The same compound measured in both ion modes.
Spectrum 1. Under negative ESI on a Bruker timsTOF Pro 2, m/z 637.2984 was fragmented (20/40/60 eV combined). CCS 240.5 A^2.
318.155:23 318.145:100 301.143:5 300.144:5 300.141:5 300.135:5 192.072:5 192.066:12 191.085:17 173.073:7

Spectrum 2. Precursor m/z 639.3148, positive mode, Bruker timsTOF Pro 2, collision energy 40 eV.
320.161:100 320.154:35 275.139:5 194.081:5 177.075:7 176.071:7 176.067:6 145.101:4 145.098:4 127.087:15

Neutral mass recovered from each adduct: 319.1528 from 637.2984 as [2M-H]-; 319.1538 from 639.3148 as [2M+H]+.
{"formula": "C16H21N3O4", "fragments": "from the [2M-H]- precursor, 318.145 C16H20N3O4-; 300.135 C16H18N3O3-; 173.073 C10H9N2O-", "smiles": "NC(=O)C1(O)CCCN(C(=O)c2cc3c([nH]c2=O)CCCC3)C1"}
